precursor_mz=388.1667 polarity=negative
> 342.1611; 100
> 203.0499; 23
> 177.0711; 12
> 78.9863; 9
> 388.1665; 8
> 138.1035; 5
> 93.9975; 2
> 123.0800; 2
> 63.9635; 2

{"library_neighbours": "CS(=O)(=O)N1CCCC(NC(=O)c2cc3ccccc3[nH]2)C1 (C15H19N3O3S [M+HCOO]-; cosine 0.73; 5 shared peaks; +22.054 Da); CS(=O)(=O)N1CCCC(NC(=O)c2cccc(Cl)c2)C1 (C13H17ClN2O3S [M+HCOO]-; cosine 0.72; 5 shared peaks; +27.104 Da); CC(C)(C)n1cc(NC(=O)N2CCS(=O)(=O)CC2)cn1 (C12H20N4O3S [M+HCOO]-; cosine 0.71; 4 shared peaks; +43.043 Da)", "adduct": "[M+HCOO]-", "formula": "C14H25N5O3S", "precursor_ion": "C15H26N5O5S-", "fragments": "342.1611 C14H24N5O3S-, 138.1035 C7H12N3-, 78.9863 CH3O2S-", "smiles": "C(=O)(Nc1cn(C)nc1C(C)C)NC1CCN(S(C)(=O)=O)CC1", "instrument": "Bruker timsTOF Pro 2", "collision_energy": "20/40/60 eV combined", "ccs": "196.2"}
